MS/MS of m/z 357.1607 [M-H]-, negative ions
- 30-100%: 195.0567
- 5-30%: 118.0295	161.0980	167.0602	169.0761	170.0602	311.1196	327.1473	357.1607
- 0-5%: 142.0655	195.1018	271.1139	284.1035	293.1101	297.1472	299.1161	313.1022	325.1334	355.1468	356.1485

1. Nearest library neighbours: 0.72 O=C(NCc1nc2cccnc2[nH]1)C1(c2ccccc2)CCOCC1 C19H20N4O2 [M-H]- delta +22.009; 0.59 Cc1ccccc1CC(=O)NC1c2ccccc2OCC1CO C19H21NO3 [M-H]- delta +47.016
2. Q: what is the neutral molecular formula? C23H22N2O2
3. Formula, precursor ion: C23H21N2O2-
4. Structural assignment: O=C(Nc1cccc(-c2ccncc2)c1)c1cccc(C2CCCOC2)c1
5. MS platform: Bruker timsTOF Pro 2
6. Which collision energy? 60 eV
7. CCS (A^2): 200.8
